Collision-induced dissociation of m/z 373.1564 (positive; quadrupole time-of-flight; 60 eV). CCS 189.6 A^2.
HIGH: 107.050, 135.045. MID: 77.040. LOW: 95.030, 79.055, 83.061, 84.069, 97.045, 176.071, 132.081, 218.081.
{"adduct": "[M+H]+", "candidate_formulas": "C20H21FN2O4 (+1.6 ppm), C18H26FO5P (-2.9 ppm), C18H20F4N2O2 (+8.1 ppm), C16H17FN8O2 (+8.8 ppm), C16H23F2N4O2P (-9.5 ppm); 97 CHNOPSFCl formulas within 10 ppm", "formula": "C20H21FN2O4", "fragments": "135.045 C8H7O2+; 95.030 C6H4F+", "groups": "carboxylic acid; amide; tertiary amine; benzene ring; piperazine; aryl fluoride", "smiles": "c1cc(C(=O)O)ccc1CN1CCN(C(=O)COc2ccc(F)cc2)CC1"}
